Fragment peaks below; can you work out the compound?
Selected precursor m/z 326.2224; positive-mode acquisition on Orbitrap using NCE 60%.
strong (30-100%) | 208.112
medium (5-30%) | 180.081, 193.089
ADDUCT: [M+H]+
NEUTRAL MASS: 325.2154
PRECURSOR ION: C20H28N3O+
FRAGMENTS: 208.112 C15H14N+, 193.089 C14H11N+, 180.081 C13H10N+
FORMULA: C20H27N3O
RDBE: 9
GROUPS: alcohol; secondary amine; benzene ring; indole
SMILES: c1c(CNCCNCC(C)O)ccc2c1c1ccccc1n2CC
NAME: 1-[(2-{[(9-ethyl-9H-carbazol-3-yl)methyl]amino}ethyl)amino]propan-2-ol
